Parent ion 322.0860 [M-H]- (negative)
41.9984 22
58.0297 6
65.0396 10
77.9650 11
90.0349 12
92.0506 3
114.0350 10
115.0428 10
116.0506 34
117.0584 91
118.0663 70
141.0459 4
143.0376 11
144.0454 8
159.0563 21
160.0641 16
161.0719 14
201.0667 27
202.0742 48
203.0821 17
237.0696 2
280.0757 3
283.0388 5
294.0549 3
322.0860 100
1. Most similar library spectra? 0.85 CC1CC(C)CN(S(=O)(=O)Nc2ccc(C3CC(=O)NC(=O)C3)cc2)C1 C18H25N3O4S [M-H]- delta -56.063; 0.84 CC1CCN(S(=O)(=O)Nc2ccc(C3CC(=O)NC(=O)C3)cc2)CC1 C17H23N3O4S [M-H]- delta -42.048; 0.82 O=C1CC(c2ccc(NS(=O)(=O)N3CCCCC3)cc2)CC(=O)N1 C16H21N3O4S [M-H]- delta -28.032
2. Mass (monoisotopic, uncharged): 323.0940
3. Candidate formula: C14H17N3O4S
4. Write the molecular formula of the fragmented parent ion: C14H16N3O4S-
5. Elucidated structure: O=C1CC(c2ccc(NS(=O)(=O)N3CCC3)cc2)CC(=O)N1
6. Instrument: Orbitrap ID-X, MSn scans merged into one pseudo-MS2
7. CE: stepped or merged NCE 20/40/45/60
